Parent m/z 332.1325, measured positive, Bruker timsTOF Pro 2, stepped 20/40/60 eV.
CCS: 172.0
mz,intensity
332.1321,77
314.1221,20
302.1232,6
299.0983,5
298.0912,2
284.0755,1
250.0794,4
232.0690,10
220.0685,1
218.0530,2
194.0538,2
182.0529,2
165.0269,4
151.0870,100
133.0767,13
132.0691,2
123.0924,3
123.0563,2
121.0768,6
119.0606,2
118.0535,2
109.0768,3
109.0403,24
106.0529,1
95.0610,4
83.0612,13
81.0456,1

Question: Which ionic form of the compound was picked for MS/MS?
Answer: [M+H]+
Question: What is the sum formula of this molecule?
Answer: C16H15F2N5O
Question: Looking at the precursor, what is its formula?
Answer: C16H16F2N5O+
Question: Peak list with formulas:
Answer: 314.1221 C16H14F2N5+, 302.1232 C15H14F2N5+, 299.0983 C15H11F2N5+, 250.0794 C12H10F2N3O+, 232.0690 C12H8F2N3+, 151.0870 C8H11N2O+, 109.0403 C5H5N2O+, 83.0612 C4H7N2+
Question: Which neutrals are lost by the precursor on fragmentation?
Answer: H2O (water) to 314.1221; CH2O (formaldehyde) to 302.1232
Question: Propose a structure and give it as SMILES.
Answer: Cn1ccnc1C1OCCC1Nc1ncnc2cc(F)c(F)cc12
